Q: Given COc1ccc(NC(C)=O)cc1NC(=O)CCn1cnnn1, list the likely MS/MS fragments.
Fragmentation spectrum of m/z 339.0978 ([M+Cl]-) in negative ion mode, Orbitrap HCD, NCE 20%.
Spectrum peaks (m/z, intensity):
[
69.020, 158 = CHN4-
179.082, 195
275.114, 301
303.120, 1000 = C13H15N6O3-
]
